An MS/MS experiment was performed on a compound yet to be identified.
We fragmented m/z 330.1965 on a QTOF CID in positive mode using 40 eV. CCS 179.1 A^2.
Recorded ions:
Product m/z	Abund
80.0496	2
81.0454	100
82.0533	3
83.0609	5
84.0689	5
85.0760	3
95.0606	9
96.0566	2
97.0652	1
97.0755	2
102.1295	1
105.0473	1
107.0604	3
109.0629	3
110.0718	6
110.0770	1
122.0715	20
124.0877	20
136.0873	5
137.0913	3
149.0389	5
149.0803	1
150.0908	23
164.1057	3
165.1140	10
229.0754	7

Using [M+H]+, the arithmetic 330.1965 - 1.0073 gives 329.1892 Da for M.
Accurate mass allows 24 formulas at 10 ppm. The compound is C14H27N5O2S (+2.1 ppm, 4 rings plus double bonds).
Key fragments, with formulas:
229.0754 C8H13N4O2S+, loss of C6H15N
165.1140 C8H13N4+, loss of C6H15NO2S
136.0873 C7H10N3+, loss of C7H18N2O2S
124.0877 C6H10N3+, loss of C8H18N2O2S
122.0715 C6H8N3+, loss of C8H20N2O2S
110.0718 C5H8N3+, loss of C9H20N2O2S
95.0606 C5H7N2+, loss of C9H21N3O2S
84.0689 C4H8N2+, loss of C10H20N3O2S
81.0454 C4H5N2+, loss of C10H23N3O2S
Each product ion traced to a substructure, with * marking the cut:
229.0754 *S(=O)(=O)N1CCN(Cc2ccn[nH]2)CC1
165.1140 *N1CCN(Cc2ccn[nH]2)CC1
95.0606 *CN1CCN(*)CC1
84.0689 *N1CCN(*)CC1
It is N,N-dipropyl-4-[(1H-pyrazol-5-yl)methyl]piperazine-1-sulfonamide, C14H27N5O2S; SMILES string CCCN(CCC)S(=O)(=O)N1CCN(Cc2ccn[nH]2)CC1.
